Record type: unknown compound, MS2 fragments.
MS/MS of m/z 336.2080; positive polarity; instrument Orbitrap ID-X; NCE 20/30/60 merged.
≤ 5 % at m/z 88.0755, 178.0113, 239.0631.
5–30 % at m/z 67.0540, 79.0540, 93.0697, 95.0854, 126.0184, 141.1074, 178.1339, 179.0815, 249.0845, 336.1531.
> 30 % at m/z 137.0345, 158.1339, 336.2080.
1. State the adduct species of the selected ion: [M+H]+
2. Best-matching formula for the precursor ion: C18H27FN3O2+
3. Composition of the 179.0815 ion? C9H11N2O2+
4. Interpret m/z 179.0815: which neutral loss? C9H16FN
5. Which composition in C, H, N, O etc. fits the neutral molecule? C18H26FN3O2
6. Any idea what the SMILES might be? CC(C)Oc1cnccc1NC(=O)N1C2CCC1CC(CCF)C2
